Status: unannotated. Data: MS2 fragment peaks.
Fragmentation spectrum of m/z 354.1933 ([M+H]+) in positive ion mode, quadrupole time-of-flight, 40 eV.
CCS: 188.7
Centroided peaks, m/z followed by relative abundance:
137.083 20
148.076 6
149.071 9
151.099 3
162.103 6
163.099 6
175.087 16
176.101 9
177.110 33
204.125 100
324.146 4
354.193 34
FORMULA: C19H23N5O2
SMILES: CCCc1cc(N2CCOC(c3cccc(OC)c3)C2)n2ncnc2n1
